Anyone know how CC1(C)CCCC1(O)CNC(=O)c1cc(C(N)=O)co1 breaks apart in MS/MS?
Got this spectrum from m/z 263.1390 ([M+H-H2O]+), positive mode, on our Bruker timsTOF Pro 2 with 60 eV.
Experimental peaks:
```text
    92.998 / 100 (C5HO2+)
    120.993 / 34 (C6HO3+)
    95.013 / 29 (C5H3O2+)
    138.019 / 10 (C6H4NO3+)
    120.009 / 9 (C6H2NO2+)
    110.025 / 8 (C5H4NO2+)
    82.029 / 2 (C4H4NO+)
```
